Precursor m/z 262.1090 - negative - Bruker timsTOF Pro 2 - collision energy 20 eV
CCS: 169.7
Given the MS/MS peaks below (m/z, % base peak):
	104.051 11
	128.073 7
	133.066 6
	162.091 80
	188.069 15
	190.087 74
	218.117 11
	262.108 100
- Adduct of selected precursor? [M-H]-
- Neutral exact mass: 263.1158
- Formula, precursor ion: C14H16NO4-
- Propose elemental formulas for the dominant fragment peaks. 190.087 C11H12NO2-; 162.091 C10H12NO-; 104.051 C7H6N-
- formula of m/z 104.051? C7H6N-
- Loss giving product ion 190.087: C3H4O2
- Formula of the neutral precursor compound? C14H17NO4
- Hydrogen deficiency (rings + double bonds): 7
- Annotated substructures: carboxylic acid; amide; benzene ring
- Best-matching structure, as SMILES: CCOC1CC1C(=O)NCc1cccc(C(=O)O)c1
